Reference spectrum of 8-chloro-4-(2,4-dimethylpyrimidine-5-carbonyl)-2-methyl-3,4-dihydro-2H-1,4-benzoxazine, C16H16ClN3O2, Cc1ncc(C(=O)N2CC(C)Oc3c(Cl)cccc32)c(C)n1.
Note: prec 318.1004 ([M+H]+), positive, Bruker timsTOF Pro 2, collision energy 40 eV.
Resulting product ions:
94.029 48
135.056 36 C7H7N2O+
137.071 14 C7H9N2O+
190.006 11 C10H5ClNO+
219.008 17
220.017 50
221.014 13
260.048 100
277.074 35
